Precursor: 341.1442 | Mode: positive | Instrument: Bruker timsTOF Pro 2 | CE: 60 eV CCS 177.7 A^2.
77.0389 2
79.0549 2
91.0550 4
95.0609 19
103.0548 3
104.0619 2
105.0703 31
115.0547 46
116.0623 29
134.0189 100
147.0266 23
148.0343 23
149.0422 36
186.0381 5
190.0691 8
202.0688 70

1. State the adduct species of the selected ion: [M+H]+
2. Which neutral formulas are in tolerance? C16H27Cl2FO2 (-0.9 ppm), C18H20N4OS (+3.4 ppm), C20H18F2N2O (-5.3 ppm), C12H23Cl2FN6 (+7.0 ppm), C12H25N2O7P (-8.9 ppm); 61 CHNOPSFCl formulas within 10 ppm
3. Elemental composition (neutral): C18H20N4OS
4. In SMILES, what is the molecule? Cc1ccn(CC(=O)NCCc2nc(-c3ccccc3)c(C)s2)n1
